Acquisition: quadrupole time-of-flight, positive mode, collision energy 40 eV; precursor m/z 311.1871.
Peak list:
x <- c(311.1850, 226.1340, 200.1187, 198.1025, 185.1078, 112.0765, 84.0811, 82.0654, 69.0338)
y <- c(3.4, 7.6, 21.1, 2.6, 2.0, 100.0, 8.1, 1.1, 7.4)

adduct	[M+H]+
formula	C18H22N4O
smiles	n1c(N(C)CCN2CCCC2=O)ccnc1Cc1ccccc1
name	1-{2-[(2-benzylpyrimidin-4-yl)(methyl)amino]ethyl}pyrrolidin-2-one
